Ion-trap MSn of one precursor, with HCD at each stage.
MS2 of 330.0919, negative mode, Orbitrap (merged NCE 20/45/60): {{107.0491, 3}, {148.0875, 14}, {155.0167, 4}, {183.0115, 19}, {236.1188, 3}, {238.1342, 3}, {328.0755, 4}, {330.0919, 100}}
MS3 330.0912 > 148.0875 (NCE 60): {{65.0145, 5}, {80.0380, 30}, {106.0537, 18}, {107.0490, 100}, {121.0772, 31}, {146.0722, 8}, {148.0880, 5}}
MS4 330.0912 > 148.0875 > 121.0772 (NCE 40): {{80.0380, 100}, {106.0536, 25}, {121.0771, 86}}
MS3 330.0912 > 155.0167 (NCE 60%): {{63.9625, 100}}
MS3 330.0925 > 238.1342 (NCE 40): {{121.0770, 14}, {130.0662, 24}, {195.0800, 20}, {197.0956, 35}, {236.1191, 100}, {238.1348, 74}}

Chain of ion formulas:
C16H16N3O3S- -(C8H6O3S)-> C8H10N3- -(CHN)-> C7H9N2-
C16H16N3O3S- -(C9H9N3O)-> C7H7O2S-
Q: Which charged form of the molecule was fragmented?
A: [M-H]-
Q: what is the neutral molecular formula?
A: C16H17N3O3S
Q: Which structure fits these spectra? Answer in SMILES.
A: O=S(=O)(Nc1cnc(CC2CC2)nc1)c1ccc2c(c1)COC2
